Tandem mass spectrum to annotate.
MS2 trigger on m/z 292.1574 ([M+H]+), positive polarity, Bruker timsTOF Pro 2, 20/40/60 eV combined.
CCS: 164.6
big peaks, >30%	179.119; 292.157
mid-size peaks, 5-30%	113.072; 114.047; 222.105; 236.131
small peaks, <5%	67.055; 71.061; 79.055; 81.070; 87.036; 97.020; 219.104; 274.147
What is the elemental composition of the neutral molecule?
C14H18FN5O
Identity:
N-[(1S,3R)-3-[(5-ethyl-1,3,4-oxadiazol-2-yl)methyl]cyclopentyl]-5-fluoropyrimidin-2-amine
Report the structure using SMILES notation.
c1nc(NC2CCC(Cc3nnc(CC)o3)C2)ncc1F
